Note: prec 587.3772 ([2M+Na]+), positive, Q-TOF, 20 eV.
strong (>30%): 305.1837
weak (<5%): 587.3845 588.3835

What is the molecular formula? C15H26N2O3
